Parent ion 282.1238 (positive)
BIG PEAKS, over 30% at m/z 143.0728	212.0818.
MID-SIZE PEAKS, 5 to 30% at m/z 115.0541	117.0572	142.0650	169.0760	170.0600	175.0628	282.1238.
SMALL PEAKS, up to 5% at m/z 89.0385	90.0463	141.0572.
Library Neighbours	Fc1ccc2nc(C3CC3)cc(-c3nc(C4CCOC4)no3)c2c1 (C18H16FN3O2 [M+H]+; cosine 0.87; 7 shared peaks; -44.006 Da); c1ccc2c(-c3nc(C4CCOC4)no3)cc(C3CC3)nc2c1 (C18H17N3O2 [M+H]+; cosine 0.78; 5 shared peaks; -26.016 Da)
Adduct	[M+H]+
Neutral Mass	281.1164
Formula	C16H15N3O2
Precursor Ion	C16H16N3O2+
Fragments	212.0818 C12H10N3O+, 143.0728 C10H9N+, 142.0650 C10H8N+, 141.0572 C10H7N+
Rdbe	11
Smiles	Cc1ccnc2ccc(-c3nc(C4CCCO4)no3)cc12
Name	4-methyl-6-[3-(oxolan-2-yl)-1,2,4-oxadiazol-5-yl]quinoline
Instrument	Orbitrap ID-X, MSn scans merged into one pseudo-MS2
Collision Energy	NCE 20/30/40/60 merged
